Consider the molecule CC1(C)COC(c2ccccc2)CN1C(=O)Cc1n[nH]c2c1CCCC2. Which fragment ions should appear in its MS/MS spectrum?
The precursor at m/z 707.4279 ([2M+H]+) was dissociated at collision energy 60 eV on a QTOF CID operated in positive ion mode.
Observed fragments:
Tall, above 30% of base peak: 135.0924 [C8H11N2+],163.0874 [C9H11N2O+],282.1618 [C17H20N3O+],354.2194 [C21H28N3O2+]. Medium, 5-30%: 120.0815 [C8H10N+],192.1393 [C12H18NO+],237.1396,264.1504 [C17H18N3+],265.1360 [C17H17N2O+]. Short, below 5%: 174.1286 [C12H16N+].
Ion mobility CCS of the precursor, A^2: 267.0
